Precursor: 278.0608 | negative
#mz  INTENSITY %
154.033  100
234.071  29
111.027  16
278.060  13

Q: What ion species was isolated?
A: [M-H]-
Q: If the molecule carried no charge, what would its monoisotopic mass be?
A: 279.0678
Q: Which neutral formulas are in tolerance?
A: C12H13N3O3S (+1.1 ppm), C6H16Cl2FN5O2 (+5.6 ppm), C9H12ClF2N5O (-6.3 ppm); 40 CHNOPSFCl formulas within 10 ppm
Q: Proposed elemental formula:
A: C12H13N3O3S
Q: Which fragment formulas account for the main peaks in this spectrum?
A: 234.071 C11H12N3OS-; 154.033 C7H8NOS-; 111.027 C6H7S-
Q: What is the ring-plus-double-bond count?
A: 8
Q: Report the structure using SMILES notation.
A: Cc1cc(C)c(C(=O)Nc2ccn(CC(=O)O)n2)s1
Q: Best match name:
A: 2-[3-(3,5-dimethylthiophene-2-amido)-1H-pyrazol-1-yl]acetic acid
Q: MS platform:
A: Bruker timsTOF Pro 2
Q: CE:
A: 20 eV
Q: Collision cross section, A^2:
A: 174.2
